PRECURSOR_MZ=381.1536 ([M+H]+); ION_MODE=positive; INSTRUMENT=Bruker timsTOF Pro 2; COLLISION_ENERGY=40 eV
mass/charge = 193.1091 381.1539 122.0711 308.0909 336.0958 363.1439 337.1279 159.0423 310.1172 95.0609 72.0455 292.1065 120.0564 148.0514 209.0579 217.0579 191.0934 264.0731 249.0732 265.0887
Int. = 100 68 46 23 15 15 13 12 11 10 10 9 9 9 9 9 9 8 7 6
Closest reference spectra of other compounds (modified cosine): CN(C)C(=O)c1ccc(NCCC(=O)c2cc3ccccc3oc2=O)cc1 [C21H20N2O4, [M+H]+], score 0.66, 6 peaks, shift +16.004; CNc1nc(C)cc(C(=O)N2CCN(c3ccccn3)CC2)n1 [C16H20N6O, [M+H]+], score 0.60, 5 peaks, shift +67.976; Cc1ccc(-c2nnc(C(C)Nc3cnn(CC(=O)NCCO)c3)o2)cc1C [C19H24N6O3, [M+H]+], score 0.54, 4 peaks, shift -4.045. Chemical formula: C18H19F3N4O2. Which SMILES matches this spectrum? CCNC(=O)c1ccc(N2CCOC(c3cccc(C(F)(F)F)c3)C2)nn1.
